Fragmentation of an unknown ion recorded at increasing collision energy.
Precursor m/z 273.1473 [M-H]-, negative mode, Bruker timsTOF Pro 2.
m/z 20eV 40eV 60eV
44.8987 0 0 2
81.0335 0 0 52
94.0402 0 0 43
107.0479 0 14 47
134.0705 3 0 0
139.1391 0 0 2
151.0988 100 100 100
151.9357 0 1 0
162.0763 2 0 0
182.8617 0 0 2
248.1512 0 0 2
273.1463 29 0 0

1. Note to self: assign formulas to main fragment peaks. 151.0988 C7H11N4-; 94.0402 C4H4N3-; 81.0335 C5H5O-
2. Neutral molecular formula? C13H18N6O
3. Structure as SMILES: C1CCCC(c2nc[nH]n2)N1C(=O)Cc1cnn(C)c1
